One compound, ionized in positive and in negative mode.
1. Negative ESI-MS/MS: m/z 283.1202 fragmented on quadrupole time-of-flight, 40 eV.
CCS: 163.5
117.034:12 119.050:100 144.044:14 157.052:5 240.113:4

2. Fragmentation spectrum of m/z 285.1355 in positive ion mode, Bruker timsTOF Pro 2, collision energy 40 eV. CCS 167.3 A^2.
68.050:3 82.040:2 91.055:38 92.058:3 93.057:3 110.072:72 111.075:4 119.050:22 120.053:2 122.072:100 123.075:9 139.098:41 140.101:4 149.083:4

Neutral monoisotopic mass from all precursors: 284.1275 from 283.1202 as [M-H]-, 284.1282 from 285.1355 as [M+H]+.
FORMULA: C15H16N4O2
FRAGMENTS: from the [M-H]- precursor, 240.113 C14H14N3O-; 157.052 C8H5N4-; 144.044 C9H6NO-; 119.050 C8H7O-; 117.034 C8H5O-
SMILES: O=C(NCc1nnc2n1CCC2)C1Cc2ccccc2O1
